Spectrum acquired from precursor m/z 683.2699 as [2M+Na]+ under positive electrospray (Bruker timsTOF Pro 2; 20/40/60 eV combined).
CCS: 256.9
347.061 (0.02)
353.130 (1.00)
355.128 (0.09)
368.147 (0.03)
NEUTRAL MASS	330.1402
FORMULA	C18H22N2O2S
